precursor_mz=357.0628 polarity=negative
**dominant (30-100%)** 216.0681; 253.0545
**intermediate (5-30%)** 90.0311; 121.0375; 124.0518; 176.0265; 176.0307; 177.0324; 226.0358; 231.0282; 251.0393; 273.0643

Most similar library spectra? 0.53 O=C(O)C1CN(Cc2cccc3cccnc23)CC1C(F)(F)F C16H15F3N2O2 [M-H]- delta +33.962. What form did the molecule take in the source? [M-H]-. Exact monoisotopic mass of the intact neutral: 358.0696. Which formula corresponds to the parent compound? C16H14ClF3N2O2. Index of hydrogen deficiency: 9. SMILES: O=C(O)C1CN(Cc2ccc(Cl)c3cccnc23)CC1C(F)(F)F. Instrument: Bruker timsTOF Pro 2. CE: 40 eV. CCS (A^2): 180.9.
